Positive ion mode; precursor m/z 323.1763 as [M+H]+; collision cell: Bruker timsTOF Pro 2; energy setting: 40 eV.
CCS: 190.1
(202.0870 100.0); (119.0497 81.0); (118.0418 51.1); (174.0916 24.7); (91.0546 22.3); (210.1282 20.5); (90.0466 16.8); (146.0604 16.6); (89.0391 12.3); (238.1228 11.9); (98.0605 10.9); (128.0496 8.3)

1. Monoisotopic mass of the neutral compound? 322.1681
2. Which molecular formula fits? C20H22N2O2
3. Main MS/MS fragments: 202.0870 C12H12NO2+, 119.0497 C8H7O+, 118.0418 C8H6O+
4. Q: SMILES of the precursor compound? CCc1cccc(NC(=O)c2ccc(CN3CCCC3=O)cc2)c1
